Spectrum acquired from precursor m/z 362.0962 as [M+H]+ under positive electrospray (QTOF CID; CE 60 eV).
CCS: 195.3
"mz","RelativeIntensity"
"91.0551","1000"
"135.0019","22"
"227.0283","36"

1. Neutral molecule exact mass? 361.0885
2. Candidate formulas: C20H15N3O2S (+1.2 ppm), C12H11N9O5 (+1.7 ppm), C19H20ClNO2S (-3.9 ppm), C17H13F2N3O4 (+4.2 ppm), C17H14ClF2N5 (-4.6 ppm); 113 CHNOPSFCl formulas within 10 ppm
3. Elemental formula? C20H15N3O2S
4. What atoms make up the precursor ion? C20H16N3O2S+
5. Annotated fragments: 227.0283 C12H7N2OS+; 91.0551 C7H7+
6. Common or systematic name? N-benzyl-3-{thieno[2,3-d]pyrimidin-4-yloxy}benzamide
7. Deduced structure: O=C(NCc1ccccc1)c1cccc(Oc2ncnc3sccc23)c1
